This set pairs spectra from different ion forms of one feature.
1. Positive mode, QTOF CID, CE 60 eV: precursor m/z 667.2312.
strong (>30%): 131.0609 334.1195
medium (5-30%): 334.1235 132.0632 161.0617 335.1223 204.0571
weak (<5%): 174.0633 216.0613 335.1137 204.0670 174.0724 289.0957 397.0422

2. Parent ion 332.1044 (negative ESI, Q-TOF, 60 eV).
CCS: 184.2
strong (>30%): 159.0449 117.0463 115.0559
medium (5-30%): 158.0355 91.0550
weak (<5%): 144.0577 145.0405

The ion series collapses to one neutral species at 333.1120 from 667.2312 as [2M+H]+; 333.1117 from 332.1044 as [M-H]-.
1. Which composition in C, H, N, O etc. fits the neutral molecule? C19H15N3O3
2. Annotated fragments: from the [2M+H]+ precursor, 334.1195 C19H16N3O3+, 131.0609 C8H7N2+
3. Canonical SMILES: Cc1ccc2oc(C(=O)NCc3nc4ccccc4[nH]3)cc(=O)c2c1
